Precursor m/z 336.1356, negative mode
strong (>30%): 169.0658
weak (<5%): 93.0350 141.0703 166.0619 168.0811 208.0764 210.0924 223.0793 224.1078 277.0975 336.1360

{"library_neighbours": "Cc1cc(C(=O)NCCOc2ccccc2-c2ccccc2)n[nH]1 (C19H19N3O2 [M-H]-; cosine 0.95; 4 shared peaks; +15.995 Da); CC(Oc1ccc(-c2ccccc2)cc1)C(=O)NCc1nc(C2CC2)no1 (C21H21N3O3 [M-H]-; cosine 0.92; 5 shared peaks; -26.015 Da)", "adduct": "[M-H]-", "neutral_mass": "337.1426", "candidate_formulas": "C19H19N3O3 (+0.7 ppm), C12H16FN9O2 (+5.3 ppm), C9H20ClF4N7 (+7.1 ppm); 50 CHNOPSFCl formulas within 10 ppm", "formula": "C19H19N3O3", "fragments": "169.0658 C12H9O-", "smiles": "Cc1noc(CNC(=O)C(C)Oc2ccc(-c3ccccc3)cc2)n1", "name": "(2S)-2-{[1,1'-biphenyl]-4-yloxy}-N-[(3-methyl-1,2,4-oxadiazol-5-yl)methyl]propanamide", "instrument": "Bruker timsTOF Pro 2", "collision_energy": "stepped 20/40/60 eV", "ccs": "190.3"}
